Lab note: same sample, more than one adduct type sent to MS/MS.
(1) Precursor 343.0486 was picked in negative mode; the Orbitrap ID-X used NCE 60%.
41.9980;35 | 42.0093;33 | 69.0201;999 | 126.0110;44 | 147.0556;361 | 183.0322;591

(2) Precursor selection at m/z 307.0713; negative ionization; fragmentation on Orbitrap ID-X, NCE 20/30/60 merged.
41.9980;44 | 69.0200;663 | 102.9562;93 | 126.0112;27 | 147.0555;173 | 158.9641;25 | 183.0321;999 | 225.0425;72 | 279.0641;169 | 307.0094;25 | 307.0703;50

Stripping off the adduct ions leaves 308.0792 from 343.0486 as [M+Cl]-; 308.0786 from 307.0713 as [M-H]-.
FORMULA	C12H13ClN6O2
FRAGMENTS	from the [M-H]- precursor, 225.0425 C11H5N4O2-; 69.0200 CHN4-; 41.9980 CNO-
SMILES	CNC(=O)c1cc(NC(=O)CCn2cnnn2)ccc1Cl
